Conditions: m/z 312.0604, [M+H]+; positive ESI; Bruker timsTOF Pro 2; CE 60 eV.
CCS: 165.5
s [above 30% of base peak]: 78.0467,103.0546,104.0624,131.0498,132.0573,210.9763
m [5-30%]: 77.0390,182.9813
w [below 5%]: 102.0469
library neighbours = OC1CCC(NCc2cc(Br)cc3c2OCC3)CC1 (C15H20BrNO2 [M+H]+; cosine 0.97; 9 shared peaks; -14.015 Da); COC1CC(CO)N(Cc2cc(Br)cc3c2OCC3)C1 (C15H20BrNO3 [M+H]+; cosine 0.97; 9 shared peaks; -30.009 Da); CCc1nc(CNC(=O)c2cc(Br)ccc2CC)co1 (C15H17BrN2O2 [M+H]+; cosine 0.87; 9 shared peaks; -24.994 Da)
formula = C14H18BrNO2
fragments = 210.9763 C9H8BrO+; 132.0573 C9H8O+; 131.0498 C9H7O+; 104.0624 C8H8+; 103.0546 C8H7+
groups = alcohol, secondary amine, benzene ring, aryl bromide
name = 2-{[(5-bromo-2,3-dihydro-1-benzofuran-7-yl)methyl]amino}cyclopentan-1-ol
smiles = OC1CCCC1NCc1cc(Br)cc2c1OCC2
